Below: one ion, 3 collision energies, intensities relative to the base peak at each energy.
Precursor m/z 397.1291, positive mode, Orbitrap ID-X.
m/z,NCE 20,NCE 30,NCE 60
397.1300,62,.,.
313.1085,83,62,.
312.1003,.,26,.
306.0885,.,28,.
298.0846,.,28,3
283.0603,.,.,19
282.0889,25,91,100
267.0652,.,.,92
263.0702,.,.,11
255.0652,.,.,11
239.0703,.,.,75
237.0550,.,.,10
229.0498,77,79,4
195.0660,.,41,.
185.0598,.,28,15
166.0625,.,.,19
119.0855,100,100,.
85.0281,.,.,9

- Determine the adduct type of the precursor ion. [M+H-H2O]+
- Annotated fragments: 313.1085 C18H17O5+, 312.1003 C18H16O5+, 306.0885 C19H14O4+, 298.0846 C17H14O5+, 283.0603 C16H11O5+, 282.0889 C17H14O4+, 267.0652 C16H11O4+, 263.0702 C17H11O3+
- Identify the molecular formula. C22H22O8
- Please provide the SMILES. COc1cc(C2c3cc4c(cc3C(O)C3COC(=O)C23)OCO4)cc(OC)c1OC
- Where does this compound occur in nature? Sinopodophyllum hexandrum, Podophyllum peltatum and 37 more
